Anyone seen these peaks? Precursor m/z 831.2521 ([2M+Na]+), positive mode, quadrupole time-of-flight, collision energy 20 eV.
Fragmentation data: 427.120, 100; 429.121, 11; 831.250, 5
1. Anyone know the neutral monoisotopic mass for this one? 404.1307
2. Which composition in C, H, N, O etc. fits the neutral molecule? C22H20N4O2S
